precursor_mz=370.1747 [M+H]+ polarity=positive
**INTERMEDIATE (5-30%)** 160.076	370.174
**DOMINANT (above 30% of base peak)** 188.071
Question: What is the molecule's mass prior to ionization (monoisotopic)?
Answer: 369.1664
Question: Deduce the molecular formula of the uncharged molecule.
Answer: C18H22F3N3O2
Question: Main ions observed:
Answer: 188.071 C11H10NO2+; 160.076 C10H10NO+
Question: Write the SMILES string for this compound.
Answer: O=C(CN1CCc2ccccc2C1=O)NC1CCCN(CC(F)(F)F)C1
Question: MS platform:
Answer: Bruker timsTOF Pro 2
Question: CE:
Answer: 20 eV
Question: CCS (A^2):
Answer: 180.8
